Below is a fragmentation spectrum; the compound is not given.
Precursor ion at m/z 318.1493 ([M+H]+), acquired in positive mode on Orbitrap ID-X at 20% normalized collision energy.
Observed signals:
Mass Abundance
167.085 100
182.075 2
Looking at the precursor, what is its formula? C21H20NO2+. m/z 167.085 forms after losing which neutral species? C8H9NO2. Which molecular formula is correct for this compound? C21H19NO2. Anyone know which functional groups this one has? carboxylic acid; secondary amine; benzene ring. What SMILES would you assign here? O=C(O)c1ccc(CNCc2ccc(-c3ccccc3)cc2)cc1.
